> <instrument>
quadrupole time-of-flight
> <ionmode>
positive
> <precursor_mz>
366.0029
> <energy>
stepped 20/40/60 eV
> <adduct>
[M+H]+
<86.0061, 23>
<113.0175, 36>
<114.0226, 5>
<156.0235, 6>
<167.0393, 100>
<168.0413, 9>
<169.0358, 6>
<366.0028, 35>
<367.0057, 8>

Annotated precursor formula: C13H13BrN5OS+
What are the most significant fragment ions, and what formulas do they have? 167.0393 C6H7N4S+
Calculated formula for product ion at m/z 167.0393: C6H7N4S+
What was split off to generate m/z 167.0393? C7H6BrNO
Write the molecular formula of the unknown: C13H12BrN5OS
Double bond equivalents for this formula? 10
functional_groups: amide, benzene ring, imidazole, aryl bromide
Deduced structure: Cc1cn2nc(NCC(=O)Nc3ccc(Br)cc3)sc2n1
